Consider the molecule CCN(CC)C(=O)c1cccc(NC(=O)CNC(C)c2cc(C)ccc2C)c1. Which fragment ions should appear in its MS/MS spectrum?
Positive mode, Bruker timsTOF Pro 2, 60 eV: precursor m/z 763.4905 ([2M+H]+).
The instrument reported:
250.1557/100(C13H20N3O2+) 193.1343/74(C11H17N2O+) 177.0668/92(C9H9N2O2+) 133.1018/63(C10H13+) 120.0443/2(C7H6NO+)
